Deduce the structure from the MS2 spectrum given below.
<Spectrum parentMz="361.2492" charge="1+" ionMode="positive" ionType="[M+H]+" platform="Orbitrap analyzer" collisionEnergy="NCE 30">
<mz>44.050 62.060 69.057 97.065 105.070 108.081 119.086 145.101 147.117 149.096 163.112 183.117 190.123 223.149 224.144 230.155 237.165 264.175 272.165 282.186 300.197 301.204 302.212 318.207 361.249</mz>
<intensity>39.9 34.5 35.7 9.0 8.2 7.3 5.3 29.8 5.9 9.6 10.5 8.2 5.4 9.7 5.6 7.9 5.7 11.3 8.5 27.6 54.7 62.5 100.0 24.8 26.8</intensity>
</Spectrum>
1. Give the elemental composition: C21H32N2O3
2. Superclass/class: Lipids and lipid-like molecules > Steroids and steroid derivatives > Androstane steroids
3. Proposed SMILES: CC12CCC3C(CC(=O)C4CC(=NOCCN)CCC43C)C1CCC2=O
4. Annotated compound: Istaroxime
